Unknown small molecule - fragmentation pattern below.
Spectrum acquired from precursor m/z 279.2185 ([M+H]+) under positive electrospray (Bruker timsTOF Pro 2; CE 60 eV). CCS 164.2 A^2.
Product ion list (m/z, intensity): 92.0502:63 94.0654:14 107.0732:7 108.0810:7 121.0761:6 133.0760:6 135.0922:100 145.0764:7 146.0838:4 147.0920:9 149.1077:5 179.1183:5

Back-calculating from [M+H]+, 279.2185 - 1.0073 yields a neutral mass of 278.2112 Da.
Against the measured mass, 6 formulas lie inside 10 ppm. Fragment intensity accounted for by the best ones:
C15H26N4O +2.0 ppm, 68%
C12H27FN4O2 -2.1 ppm, 3%
C13H31N2O2P -3.9 ppm, 27%
C8H23FN10 +7.6 ppm, 14%
Since C15H26N4O explains more fragment intensity than any rival, it was chosen (+2.0 ppm, RDBE 5).
Peak-by-peak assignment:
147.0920 C9H11N2+, loss of C6H16N2O
145.0764 C9H9N2+, loss of C6H18N2O
135.0922 C8H11N2+, loss of C7H16N2O
108.0810 C7H10N+, loss of C8H17N3O
107.0732 C7H9N+, loss of C8H18N3O
94.0654 C6H8N+, loss of C9H19N3O
92.0502 C6H6N+, loss of C9H21N3O
Which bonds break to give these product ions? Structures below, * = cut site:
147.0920 *C(*)CN(C)c1cc(C)ccn1
145.0764 *C(*)CN(C)c1cc(C)ccn1
135.0922 *CN(C)c1cc(C)ccn1
94.0654 *c1cc(C)ccn1
Structure: Cc1ccnc(N(C)CC(O)CN2CCN(C)CC2)c1 (C15H26N4O).
